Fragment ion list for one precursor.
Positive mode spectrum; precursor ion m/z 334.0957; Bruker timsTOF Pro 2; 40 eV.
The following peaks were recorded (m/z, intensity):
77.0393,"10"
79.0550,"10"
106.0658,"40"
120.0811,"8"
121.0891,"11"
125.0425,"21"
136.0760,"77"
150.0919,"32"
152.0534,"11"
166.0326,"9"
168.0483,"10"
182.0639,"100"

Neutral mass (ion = [M+H]+): 334.0957 - 1.0073 = 333.0884 Da.
Taking C12H14F3N5OS from the 74 candidates at 10 ppm (+3.9 ppm error, RDBE 7).
Consistent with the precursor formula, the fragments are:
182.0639 C9H12NOS+, loss of C3H3F3N4
168.0483 C8H10NOS+, loss of C4H5F3N4
166.0326 C8H8NOS+, loss of C4H7F3N4
152.0534 C8H10NS+, loss of C4H5F3N4O
150.0919 C9H12NO+, loss of C3H3F3N4S
136.0760 C8H10NO+, loss of C4H5F3N4S
120.0811 C8H10N+, loss of C4H5F3N4OS
The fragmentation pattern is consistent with COc1c(C)cnc(CSc2nnnn2CC(F)(F)F)c1C, formula C12H14F3N5OS.
